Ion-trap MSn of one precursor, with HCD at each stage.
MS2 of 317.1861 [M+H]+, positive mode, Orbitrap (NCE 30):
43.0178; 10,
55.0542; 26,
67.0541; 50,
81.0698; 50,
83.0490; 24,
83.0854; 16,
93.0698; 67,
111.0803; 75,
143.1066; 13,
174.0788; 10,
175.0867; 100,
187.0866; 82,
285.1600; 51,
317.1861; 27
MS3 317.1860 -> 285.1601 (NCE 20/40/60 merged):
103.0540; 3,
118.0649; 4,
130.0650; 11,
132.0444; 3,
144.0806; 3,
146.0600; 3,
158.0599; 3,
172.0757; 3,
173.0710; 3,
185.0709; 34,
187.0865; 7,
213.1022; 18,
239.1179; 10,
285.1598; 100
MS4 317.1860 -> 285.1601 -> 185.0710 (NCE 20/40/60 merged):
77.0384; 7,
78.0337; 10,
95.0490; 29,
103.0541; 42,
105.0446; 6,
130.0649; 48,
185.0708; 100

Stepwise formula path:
C18H25N2O3+ -(CH4O)-> C17H21N2O2+ -(C6H12O)-> C11H9N2O+
Which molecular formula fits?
C18H24N2O3
Deduced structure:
COCC(Nc1ccc2nc(C3CC3)oc2c1)C1CCOCC1
